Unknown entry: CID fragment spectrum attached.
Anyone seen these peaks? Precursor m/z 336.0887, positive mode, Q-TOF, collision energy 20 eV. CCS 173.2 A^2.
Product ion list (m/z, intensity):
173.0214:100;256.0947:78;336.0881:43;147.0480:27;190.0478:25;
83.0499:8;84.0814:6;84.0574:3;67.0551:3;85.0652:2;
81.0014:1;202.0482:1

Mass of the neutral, [M+H]+ basis: 336.0887 - 1.0073 = 335.0814 Da
79 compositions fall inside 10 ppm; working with C14H16F3NO3S (+3.4 ppm; RDBE 6).
Fragment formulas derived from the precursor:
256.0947 C13H13F3NO+, loss of CH4O2S
190.0478 C8H7F3NO+, loss of C6H10O2S
173.0214 C8H4F3O+, loss of C6H13NO2S
147.0480 C6H11O2S+, loss of C8H6F3NO
84.0814 C5H10N+, loss of C9H7F3O3S
83.0499 C5H7O+, loss of C9H10F3NO2S
Parts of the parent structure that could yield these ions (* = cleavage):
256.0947 *CC1(CNC(=O)c2ccc(C(F)(F)F)cc2)CC1
190.0478 *NC(=O)c1ccc(C(F)(F)F)cc1
173.0214 *C(=O)c1ccc(C(F)(F)F)cc1
147.0480 *CC1(CS(C)(=O)=O)CC1
Conclusion: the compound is FC(F)(F)c1ccc(C(=O)NCC2(CS(C)(=O)=O)CC2)cc1, formula C14H16F3NO3S.
